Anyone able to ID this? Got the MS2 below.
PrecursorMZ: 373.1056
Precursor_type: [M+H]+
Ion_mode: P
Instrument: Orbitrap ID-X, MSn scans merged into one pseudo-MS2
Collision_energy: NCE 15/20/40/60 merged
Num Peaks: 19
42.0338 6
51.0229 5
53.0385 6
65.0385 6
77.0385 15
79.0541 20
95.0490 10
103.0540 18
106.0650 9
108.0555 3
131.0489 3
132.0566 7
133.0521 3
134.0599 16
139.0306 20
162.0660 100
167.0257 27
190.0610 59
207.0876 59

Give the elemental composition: C18H17ClN4O3. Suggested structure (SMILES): Cc1nc2cc[nH]n2c(=O)c1CC(=O)NC1CCOc2c(Cl)cccc21.
